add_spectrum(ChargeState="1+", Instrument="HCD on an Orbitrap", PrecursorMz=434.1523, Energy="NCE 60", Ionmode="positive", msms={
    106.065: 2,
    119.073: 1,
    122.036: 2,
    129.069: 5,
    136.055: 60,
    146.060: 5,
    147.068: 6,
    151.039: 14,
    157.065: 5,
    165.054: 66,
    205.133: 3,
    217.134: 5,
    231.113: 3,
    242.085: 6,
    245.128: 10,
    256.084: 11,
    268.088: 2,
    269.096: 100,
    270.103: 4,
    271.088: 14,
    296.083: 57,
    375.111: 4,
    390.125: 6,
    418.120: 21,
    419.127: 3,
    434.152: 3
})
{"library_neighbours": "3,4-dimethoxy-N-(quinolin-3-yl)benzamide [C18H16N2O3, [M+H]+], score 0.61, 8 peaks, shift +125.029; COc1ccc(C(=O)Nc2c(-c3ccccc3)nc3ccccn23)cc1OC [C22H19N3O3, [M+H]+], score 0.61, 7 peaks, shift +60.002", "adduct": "[M+H]+", "neutral_mass": "433.1438", "candidate_formulas": "C18H34Cl2FNOS2 (+1.7 ppm), C24H20FN3O4 (+2.9 ppm), C20H19N9OS (+3.9 ppm), C11H22F3N9O4S (-4.0 ppm); 103 CHNOPSFCl formulas within 5 ppm", "formula": "C24H20FN3O4", "smiles": "COc1ccc(C(=O)Nc2ccc3nc(C)n(-c4ccc(F)cc4)c(=O)c3c2)c(OC)c1"}
